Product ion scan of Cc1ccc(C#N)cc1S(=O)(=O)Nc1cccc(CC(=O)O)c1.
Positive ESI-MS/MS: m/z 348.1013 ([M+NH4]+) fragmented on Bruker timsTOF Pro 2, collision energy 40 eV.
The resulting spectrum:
93.0588:3 106.0665:12 107.0733:8 151.0638:100 152.0624:5 194.0999:3 204.0824:3 206.0780:7 206.0833:6 220.0785:3 285.0695:4
Collision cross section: 176.2
